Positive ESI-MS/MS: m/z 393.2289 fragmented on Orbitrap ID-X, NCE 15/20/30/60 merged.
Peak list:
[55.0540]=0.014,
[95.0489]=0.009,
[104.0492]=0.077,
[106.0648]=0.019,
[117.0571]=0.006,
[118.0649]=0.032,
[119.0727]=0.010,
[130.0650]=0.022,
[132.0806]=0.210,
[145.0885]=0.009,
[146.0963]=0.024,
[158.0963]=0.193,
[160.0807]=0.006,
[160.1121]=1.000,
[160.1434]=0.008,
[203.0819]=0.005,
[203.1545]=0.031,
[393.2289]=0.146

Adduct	[M+H]+
Formula	C23H28N4O2
Precursor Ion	C23H29N4O2+
Smiles	c1(CN(C)C2CCCN(c3ccccc3)C2)nc2cc(C(=O)O)ccc2n1CC
